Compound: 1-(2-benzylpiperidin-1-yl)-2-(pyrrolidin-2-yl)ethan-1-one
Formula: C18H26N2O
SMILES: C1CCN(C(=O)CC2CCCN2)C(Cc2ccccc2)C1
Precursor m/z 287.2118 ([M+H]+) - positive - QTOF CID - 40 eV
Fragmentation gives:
70.067;24 (C4H8N+)
81.071;4 (C6H9+)
84.082;23 (C5H10N+)
91.055;47 (C7H7+)
105.071;3 (C8H9+)
117.071;32 (C9H9+)
126.093;11 (C7H12NO+)
131.087;5 (C10H11+)
159.117;8 (C12H15+)
176.144;100 (C12H18N+)
218.155;27 (C14H20NO+)
